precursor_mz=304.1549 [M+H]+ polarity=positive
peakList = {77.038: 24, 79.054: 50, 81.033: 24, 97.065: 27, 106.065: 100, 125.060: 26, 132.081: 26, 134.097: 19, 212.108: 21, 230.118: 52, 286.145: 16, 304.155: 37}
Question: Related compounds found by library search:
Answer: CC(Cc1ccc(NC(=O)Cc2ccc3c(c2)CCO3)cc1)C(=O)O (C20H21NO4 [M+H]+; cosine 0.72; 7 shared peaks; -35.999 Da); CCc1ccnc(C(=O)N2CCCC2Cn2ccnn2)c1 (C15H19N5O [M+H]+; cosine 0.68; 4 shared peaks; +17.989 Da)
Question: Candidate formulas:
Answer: C17H21NO4 (+1.9 ppm), C14H22FNO5 (-1.9 ppm), C10H18F5N5 (-2.0 ppm), C11H22N5O3P (+5.3 ppm), C17H22ClN3 (-8.6 ppm); 23 CHNOPSFCl formulas within 10 ppm
Question: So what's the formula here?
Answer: C17H21NO4
Question: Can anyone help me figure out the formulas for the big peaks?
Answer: 230.118 C14H16NO2+; 106.065 C7H8N+; 79.054 C6H7+
Question: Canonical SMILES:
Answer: CC(Cc1ccc(NC(=O)C2CC3CCC2O3)cc1)C(=O)O
Question: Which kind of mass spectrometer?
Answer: Bruker timsTOF Pro 2
Question: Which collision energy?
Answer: stepped 20/40/60 eV
Question: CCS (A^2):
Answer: 176.8
